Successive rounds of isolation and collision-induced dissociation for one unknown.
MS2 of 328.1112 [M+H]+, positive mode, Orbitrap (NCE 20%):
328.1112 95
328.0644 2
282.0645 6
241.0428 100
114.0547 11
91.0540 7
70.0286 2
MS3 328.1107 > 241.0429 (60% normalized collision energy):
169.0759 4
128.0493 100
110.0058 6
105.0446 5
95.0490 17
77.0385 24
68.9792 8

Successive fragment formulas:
C17H18N3O2S+ -(C4H9NO)-> C13H9N2OS+
Formula: C17H17N3O2S
Smiles: Cc1nn(-c2ccccc2)c2sc(C(=O)N3CCOCC3)cc12
